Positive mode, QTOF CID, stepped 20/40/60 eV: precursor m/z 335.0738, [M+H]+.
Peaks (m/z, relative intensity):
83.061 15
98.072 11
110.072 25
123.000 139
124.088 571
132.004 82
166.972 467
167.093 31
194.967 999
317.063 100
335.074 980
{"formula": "C15H15ClN4OS", "smiles": "CC(CNC(=O)c1sc2ccccc2c1Cl)c1nncn1C", "name": "3-chloro-N-[2-(4-methyl-4H-1,2,4-triazol-3-yl)propyl]-1-benzothiophene-2-carboxamide"}
